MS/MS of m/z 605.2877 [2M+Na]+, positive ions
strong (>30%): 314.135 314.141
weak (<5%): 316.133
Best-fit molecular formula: C17H17N5
Identify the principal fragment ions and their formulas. 314.135 C17H17N5Na+
rdbe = 12
MS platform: Bruker timsTOF Pro 2
Energy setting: 20 eV
Collision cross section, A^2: 225.7
